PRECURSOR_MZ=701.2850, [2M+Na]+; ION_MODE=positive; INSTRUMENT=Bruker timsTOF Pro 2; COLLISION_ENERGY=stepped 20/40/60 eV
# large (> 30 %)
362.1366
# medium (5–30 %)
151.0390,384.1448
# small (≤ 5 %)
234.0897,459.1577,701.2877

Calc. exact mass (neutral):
339.1471
What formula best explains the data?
C20H21NO4
Annotate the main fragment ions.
362.1366 C20H21NNaO4+
Unsaturation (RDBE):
11
Substructure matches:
carboxylic acid, amide, benzene ring
Suggested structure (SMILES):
CC(C)(CC(=O)Nc1cccc(-c2ccc3c(c2)CCO3)c1)C(=O)O
Name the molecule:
3-{[3-(2,3-dihydro-1-benzofuran-5-yl)phenyl]carbamoyl}-2,2-dimethylpropanoic acid
